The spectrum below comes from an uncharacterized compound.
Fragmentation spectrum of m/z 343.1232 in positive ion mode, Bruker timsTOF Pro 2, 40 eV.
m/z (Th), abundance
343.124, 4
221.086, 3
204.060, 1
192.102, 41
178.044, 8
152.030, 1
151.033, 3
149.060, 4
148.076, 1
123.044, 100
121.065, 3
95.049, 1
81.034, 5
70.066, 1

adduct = [M+H]+
formula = C17H18N4O2S
smiles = Cc1cc(C(=O)N2CCN(c3ncnc4ccsc34)CC2)c(C)o1
name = 1-(2,5-dimethylfuran-3-carbonyl)-4-{thieno[3,2-d]pyrimidin-4-yl}piperazine
